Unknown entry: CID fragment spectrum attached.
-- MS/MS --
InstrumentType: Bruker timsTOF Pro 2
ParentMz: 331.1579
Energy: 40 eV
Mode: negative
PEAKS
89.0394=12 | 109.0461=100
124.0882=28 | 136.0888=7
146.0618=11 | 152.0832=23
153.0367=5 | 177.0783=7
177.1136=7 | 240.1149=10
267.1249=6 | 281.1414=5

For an [M-H]- ion, the uncharged species has mass 331.1579 + 1.0073 = 332.1652 Da.
formula_candidates=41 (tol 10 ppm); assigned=C17H21FN4O2; error=+1.0 ppm; rdbe=9
Product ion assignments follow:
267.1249 C15H15N4O-, loss of C2H5FO
177.1136 C9H13N4-, loss of C8H7FO2
177.0783 C8H9N4O-, loss of C9H11FO
152.0832 C7H10N3O-, loss of C10H10FNO
124.0882 C6H10N3-, loss of C11H10FNO2
109.0461 C7H6F-, loss of C10H14N4O2
89.0394 C7H5-, loss of C10H15FN4O2
Putative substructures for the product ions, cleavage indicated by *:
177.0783 *CCc1n[nH]c(C2CN(*)CCO2)n1
124.0882 *C(*)c1nc(CCC)n[nH]1
109.0461 *c1cc(C)ccc1F
89.0394 *c1ccc(C)cc1*
Record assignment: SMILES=CCCc1n[nH]c(C2CN(C(=O)c3cc(C)ccc3F)CCO2)n1; formula=C17H21FN4O2
